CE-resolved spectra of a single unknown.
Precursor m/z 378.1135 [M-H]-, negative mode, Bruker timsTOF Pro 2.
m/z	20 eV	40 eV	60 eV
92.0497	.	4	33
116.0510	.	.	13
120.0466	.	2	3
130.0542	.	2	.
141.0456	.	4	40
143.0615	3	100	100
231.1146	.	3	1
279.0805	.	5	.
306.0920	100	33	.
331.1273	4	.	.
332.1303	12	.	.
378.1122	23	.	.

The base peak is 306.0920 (C14H16N3O3S-) when the collision energy is low and 143.0615 (C9H7N2-) when it is high.
{"fragments": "306.0920 C14H16N3O3S-, 143.0615 C9H7N2-, 141.0456 C9H5N2-, 116.0510 C8H6N-, 92.0497 C6H6N-", "formula": "C17H21N3O5S", "name": "3-[N-(oxan-4-yl)-1-phenyl-1H-pyrazole-4-sulfonamido]propanoic acid", "smiles": "c1(-n2cc(S(=O)(=O)N(CCC(=O)O)C3CCOCC3)cn2)ccccc1"}
